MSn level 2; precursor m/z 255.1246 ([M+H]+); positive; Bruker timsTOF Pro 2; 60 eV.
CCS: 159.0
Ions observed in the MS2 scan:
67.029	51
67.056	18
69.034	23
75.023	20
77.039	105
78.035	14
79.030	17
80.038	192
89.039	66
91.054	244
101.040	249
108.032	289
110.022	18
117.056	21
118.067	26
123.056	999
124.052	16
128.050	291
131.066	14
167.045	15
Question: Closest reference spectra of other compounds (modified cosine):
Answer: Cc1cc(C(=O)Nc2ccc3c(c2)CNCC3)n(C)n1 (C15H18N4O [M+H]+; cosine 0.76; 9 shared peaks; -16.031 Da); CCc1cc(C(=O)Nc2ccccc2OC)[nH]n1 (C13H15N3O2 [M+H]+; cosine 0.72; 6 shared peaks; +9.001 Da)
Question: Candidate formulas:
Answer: C14H14N4O (+2.2 ppm), C10H22O5S (-5.8 ppm), C8H16F2N4O3 (-6.8 ppm), C9H14F4N4 (+7.3 ppm), C10H20ClFN2O2 (-9.5 ppm); 16 CHNOPSFCl formulas within 10 ppm
Question: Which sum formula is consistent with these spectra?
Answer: C14H14N4O
Question: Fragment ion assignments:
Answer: 123.056 C6H7N2O+; 108.032 C5H4N2O+; 101.040 C8H5+; 91.054 C7H7+; 89.039 C7H5+; 80.038 C4H4N2+; 77.039 C6H5+; 67.029 C3H3N2+
Question: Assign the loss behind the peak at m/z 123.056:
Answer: C8H8N2
Question: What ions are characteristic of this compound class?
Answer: 91.054 = benzyl/tropylium; 77.039 = phenyl
Question: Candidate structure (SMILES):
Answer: CCc1cc(C(=O)Nc2ccc(CC#N)cc2)[nH]n1
